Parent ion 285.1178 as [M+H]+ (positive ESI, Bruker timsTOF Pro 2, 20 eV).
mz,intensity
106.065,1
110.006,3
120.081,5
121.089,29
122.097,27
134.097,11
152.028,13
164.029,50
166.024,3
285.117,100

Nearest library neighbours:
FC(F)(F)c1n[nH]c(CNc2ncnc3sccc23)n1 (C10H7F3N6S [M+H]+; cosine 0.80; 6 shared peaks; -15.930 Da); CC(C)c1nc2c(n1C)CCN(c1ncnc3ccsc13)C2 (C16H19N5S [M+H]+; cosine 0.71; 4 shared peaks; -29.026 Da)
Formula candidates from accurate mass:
C15H16N4S (+3.4 ppm), C14H18ClFN2O (+4.8 ppm), C7H12F4N8 (-5.6 ppm), C12H14F2N4O2 (+7.2 ppm); 28 CHNOPSFCl formulas within 10 ppm
Neutral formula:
C15H16N4S
Key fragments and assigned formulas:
164.029 C7H6N3S+, 152.028 C6H6N3S+, 134.097 C9H12N+, 122.097 C8H12N+, 121.089 C8H11N+
Report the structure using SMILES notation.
n1[nH]c(CNc2cc(C)ccc2C)nc1-c1cccs1
